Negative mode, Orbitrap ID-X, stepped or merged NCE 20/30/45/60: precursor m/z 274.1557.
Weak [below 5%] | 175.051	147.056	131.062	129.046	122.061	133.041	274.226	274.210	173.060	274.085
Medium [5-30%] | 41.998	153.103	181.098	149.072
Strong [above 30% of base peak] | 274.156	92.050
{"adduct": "[M-H]-", "formula": "C15H21N3O2", "smiles": "Cc1ncccc1C(=O)NCC(=O)NC1CCCCC1"}
